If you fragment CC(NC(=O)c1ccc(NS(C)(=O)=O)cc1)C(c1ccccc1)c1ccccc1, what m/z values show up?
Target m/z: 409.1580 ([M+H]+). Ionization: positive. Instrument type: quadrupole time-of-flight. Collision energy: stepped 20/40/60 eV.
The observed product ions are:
91.0543 / 100 C7H7+; 115.0547 / 22 C9H7+; 117.0703 / 52 C9H9+; 119.0370 / 16 C7H5NO+; 136.0637 / 3 C7H8N2O+; 165.0701 / 3 C13H9+; 167.0863 / 9 C13H11+; 195.1175 / 46 C15H15+; 198.0226 / 73 C8H8NO3S+; 200.0200 / 5; 212.1440 / 3 C15H18N+; 215.0490 / 10; 409.1582 / 68 C23H25N2O3S+
Collision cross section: 205.7
